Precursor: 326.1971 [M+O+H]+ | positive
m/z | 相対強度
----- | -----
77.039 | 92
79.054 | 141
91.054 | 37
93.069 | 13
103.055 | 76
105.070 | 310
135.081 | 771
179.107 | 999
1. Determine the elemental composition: C17H27NO4
2. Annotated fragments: 179.107 C11H15O2+; 135.081 C9H11O+; 105.070 C8H9+
3. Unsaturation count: 5
4. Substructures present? alcohol; methoxy; tertiary amine; benzene ring; pyrrolidine
5. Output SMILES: CCOCc1cc(CN2CC(OC)CC2CO)ccc1OC
6. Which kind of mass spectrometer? Bruker timsTOF Pro 2
7. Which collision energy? 20/40/60 eV combined
8. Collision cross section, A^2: 173.9
